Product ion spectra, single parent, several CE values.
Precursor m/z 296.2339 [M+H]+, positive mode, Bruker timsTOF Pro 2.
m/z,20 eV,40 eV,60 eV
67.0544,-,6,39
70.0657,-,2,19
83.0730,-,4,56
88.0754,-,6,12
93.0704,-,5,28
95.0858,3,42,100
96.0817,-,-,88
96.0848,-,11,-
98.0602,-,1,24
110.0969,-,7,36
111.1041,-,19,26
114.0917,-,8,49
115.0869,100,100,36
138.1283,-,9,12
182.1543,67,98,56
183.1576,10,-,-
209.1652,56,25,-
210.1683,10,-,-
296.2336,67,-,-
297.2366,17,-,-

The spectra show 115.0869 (C5H11N2O+) as the strongest signal at low energy, with 95.0858 (C7H11+) taking its place at high energy.
Q: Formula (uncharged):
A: C16H29N3O2
Q: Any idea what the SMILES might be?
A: CC(NC1CCN(C)C1=O)C1(N2CCOCC2)CCCC1
